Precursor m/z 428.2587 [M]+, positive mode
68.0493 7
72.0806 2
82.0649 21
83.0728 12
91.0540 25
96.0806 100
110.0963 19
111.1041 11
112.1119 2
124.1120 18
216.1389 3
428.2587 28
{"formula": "C29H34NO2+", "precursor_ion": "C29H34NO2+", "fragments": "124.1120 C8H14N+; 110.0963 C7H12N+; 91.0540 C7H7+", "class": "Diphenylmethanes", "smiles": "OC(c1ccccc1)(c1ccccc1)C12CC[N+](CCOCc3ccccc3)(CC1)CC2", "name": "Umeclidinium", "instrument": "Orbitrap ID-X", "collision_energy": "merged NCE 20/60"}
